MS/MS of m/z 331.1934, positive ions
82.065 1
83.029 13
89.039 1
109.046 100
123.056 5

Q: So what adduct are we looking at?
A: [M+H]+
Q: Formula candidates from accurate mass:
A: C20H27ClN2 (-0.5 ppm), C18H23FN4O (+1.6 ppm), C8H21F3N10O (+2.8 ppm), C18H31FS2 (+3.0 ppm), C12H28ClFN4O3 (+8.3 ppm); 30 CHNOPSFCl formulas within 10 ppm
Q: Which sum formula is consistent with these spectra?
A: C18H23FN4O
Q: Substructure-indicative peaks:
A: 109.046 = fluorobenzyl
Q: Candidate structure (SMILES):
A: CCc1cc(C(=O)NC2CCN(Cc3ccc(F)cc3)CC2)[nH]n1
Q: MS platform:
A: Bruker timsTOF Pro 2
Q: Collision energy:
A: 60 eV
Q: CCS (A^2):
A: 181.5
